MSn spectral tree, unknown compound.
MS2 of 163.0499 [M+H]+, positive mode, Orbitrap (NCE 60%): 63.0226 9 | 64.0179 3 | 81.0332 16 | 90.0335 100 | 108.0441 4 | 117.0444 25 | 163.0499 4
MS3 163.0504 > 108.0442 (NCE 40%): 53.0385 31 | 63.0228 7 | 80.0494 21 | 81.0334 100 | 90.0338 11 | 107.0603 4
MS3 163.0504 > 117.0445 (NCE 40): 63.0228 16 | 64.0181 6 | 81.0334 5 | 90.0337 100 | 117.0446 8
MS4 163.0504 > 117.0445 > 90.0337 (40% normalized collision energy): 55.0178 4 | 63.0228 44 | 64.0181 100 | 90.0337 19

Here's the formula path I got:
C8H7N2O2+ -(C2HNO)-> C6H6NO+
C8H7N2O2+ -(CH2O2)-> C7H5N2+ -(CHN)-> C6H4N+
FORMULA	C8H6N2O2
NAME	1H-Indazole-7-carboxylic acid
SMILES	O=C(O)c1cccc2cn[nH]c12
